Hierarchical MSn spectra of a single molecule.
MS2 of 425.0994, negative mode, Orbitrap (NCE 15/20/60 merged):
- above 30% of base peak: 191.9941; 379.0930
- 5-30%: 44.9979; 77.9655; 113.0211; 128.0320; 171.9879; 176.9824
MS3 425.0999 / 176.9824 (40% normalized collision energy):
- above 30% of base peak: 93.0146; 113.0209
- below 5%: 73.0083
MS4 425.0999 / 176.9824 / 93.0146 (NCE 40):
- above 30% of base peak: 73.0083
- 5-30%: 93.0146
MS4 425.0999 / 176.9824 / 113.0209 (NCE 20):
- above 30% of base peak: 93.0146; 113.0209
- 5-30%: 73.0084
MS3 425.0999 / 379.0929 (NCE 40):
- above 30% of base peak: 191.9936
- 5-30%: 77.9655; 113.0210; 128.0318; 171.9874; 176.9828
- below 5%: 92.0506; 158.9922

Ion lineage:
C19H19F2N2O5S-, minus C13H16N2O3 gives C6H3F2O2S-, minus FHO2S gives C6H2F-
C19H19F2N2O5S-, minus C13H16N2O3 gives C6H3F2O2S-, minus O2S gives C6H3F2-
C19H19F2N2O5S-, minus CH2O2 gives C18H17F2N2O3S-
1. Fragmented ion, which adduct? [M+HCOO]-
2. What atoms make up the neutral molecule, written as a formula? C18H18F2N2O3S
3. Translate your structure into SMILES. O=C(Nc1ccccc1)C1CCN(S(=O)(=O)c2cccc(F)c2F)CC1
